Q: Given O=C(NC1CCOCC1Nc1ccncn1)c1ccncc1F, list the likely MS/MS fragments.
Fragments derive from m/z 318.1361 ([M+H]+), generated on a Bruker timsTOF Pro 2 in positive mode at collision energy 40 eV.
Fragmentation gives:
high [30-100%]: 96.0564,124.0199 [C6H3FNO+],178.0983,108.0565,83.0502 [C5H7O+] | mid [5-30%]: 318.1365 [C15H17FN5O2+],148.0875,150.0673,160.0872 [C9H10N3+],122.0720,193.0779 [C10H10FN2O+],96.0251 [C5H3FN+],300.1261 [C15H15FN5O+],221.1046 [C10H13N4O2+] | low [0-5%]: 95.0617,98.0401 [C5H5FN+]
